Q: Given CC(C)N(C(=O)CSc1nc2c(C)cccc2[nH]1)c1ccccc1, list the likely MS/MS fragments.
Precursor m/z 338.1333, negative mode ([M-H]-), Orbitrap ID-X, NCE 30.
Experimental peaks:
1) 118.0654 <0.021> (C8H8N-)
2) 134.0965 <0.174> (C9H12N-)
3) 162.0246 <0.039> (C8H6N2S-)
4) 175.0322 <0.297> (C9H7N2S-)
5) 203.0269 <1.000> (C10H7N2OS-)
